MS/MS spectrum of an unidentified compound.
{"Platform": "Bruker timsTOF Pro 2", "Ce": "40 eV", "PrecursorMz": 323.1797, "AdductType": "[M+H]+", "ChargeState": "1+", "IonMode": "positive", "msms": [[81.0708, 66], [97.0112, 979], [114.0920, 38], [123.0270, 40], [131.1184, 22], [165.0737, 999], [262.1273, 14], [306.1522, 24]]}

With [M+H]+ as the ion type, we get M = 323.1797 - 1.0073 = 322.1724.
Considering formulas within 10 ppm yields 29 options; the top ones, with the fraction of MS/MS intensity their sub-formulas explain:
C17H26N2O2S +2.9 ppm, 100%
C10H23FN8OS +7.7 ppm, 100%
C12H24F2N6S -8.4 ppm, 96%
C22H26S -9.6 ppm, 96%
Result: C17H26N2O2S (+2.9 ppm, RDBE 6). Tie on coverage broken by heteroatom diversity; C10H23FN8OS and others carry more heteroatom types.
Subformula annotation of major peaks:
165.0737 C10H13S+, loss of C7H14N2O2
123.0270 C7H7S+, loss of C10H20N2O2
114.0920 C6H12NO+, loss of C11H15NOS
97.0112 C5H5S+, loss of C12H22N2O2
81.0708 C6H9+, loss of C11H18N2O2S
Cleavage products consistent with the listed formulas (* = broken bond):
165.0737 *C1(c2cccs2)CCCCC1
81.0708 *C1(*)CCCCC1
Match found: C17H26N2O2S / c1csc(C2(C(=O)N3CCCOC(CN)C3)CCCCC2)c1
The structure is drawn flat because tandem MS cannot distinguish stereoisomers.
